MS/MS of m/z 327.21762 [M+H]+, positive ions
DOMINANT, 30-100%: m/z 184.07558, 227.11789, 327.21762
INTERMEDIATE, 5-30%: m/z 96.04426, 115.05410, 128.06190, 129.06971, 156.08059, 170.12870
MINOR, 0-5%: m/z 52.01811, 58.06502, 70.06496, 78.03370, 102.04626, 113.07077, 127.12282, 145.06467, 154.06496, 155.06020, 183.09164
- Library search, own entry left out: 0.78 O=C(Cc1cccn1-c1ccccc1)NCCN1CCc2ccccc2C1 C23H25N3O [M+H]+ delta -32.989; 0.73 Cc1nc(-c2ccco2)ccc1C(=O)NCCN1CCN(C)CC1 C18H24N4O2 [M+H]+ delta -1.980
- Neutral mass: 326.2107
- What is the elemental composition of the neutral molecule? C19H26N4O
- Annotated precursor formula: C19H27N4O+
- Fragmentation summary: 227.11789 C14H15N2O+; 184.07558 C12H10NO+; 156.08059 C11H10N+
- Which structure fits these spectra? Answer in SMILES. CN1CCN(CCNC(=O)c2cc(-c3ccccc3)cn2C)CC1
- Name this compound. 1-METHYL-N-[2-(4-METHYLPIPERAZIN-1-YL)ETHYL]-4-PHENYL-1H-PYRROLE-2-CARBOXAMIDE
- MS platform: Orbitrap ID-X, MSn scans merged into one pseudo-MS2
- Energy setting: NCE 20/30/40/60 merged
